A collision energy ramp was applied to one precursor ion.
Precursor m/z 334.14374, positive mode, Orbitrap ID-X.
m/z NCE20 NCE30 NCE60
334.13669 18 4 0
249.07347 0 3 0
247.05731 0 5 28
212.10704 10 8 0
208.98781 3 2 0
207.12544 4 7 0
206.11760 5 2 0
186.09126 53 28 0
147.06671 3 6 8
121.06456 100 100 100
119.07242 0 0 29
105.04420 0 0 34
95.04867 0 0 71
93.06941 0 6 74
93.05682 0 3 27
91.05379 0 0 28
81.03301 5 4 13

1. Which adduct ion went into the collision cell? [M+H]+
2. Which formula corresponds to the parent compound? C21H19NO3
3. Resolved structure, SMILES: CC(Oc1ccccc1)C(=O)Nc1ccccc1Oc1ccccc1
4. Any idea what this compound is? 2-phenoxy-N-(2-phenoxyphenyl)propanamide
